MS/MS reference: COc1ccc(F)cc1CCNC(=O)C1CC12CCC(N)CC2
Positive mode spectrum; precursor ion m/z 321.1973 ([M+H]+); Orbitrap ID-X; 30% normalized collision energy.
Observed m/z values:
strong (>30%): 107.0855 [C8H11+] 109.1012 [C8H13+] 135.0804 [C9H11O+] 152.1070 [C9H14NO+] 153.0710 [C9H10FO+] 170.0977 [C9H13FNO+] 304.1713 [C18H23FNO2+]
medium (5-30%): 67.0542 [C5H7+] 79.0542 [C6H7+] 91.0541 [C7H7+] 93.0698 [C7H9+] 110.0600 [C6H8NO+] 117.0698 [C9H9+] 321.1977 [C18H26FN2O2+]
weak (<5%): 55.0179 [C3H3O+] 124.1122 [C8H14N+]
